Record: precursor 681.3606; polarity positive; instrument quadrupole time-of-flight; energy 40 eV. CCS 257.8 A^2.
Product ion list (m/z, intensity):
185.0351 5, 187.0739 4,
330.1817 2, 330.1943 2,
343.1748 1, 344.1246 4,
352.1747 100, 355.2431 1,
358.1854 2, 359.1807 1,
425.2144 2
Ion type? [2M+Na]+. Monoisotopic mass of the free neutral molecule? 329.1852. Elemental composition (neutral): C17H23N5O2. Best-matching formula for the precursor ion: C34H46N10NaO4+. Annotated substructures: amide; methoxy; secondary amine; benzene ring. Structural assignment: COc1ccc(C)cc1CCNC(=O)C1Cn2c(C)nnc2CN1.
